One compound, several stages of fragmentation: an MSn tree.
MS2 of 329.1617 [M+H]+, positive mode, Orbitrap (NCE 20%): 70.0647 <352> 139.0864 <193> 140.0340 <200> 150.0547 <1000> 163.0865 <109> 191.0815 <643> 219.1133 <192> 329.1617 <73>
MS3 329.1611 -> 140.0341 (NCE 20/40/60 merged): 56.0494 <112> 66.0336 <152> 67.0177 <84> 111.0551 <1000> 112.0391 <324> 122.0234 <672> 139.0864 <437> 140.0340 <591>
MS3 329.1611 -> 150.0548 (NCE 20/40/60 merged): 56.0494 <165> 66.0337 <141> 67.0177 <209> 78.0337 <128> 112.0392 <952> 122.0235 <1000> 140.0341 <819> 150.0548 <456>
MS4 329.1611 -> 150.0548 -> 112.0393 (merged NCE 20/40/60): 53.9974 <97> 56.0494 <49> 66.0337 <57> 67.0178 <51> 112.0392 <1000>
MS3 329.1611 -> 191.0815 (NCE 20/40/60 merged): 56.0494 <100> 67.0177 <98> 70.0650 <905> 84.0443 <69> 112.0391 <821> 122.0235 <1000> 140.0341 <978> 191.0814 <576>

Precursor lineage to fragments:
C17H21N4O3+ -(C9H13N3O)-> C8H8NO2+ -(C3H2)-> C5H6NO2+
C17H21N4O3+ -(C7H10N2O)-> C10H11N2O2+
formula: C17H20N4O3
smiles: CCOc1ncccc1C(=O)N1CCC(Oc2ccc(C)nn2)C1
